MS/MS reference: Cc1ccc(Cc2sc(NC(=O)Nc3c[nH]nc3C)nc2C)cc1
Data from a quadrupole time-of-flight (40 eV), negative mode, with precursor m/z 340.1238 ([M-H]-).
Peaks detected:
69.987 4%
112.010 100%
122.036 70%
190.070 4%
217.078 7%
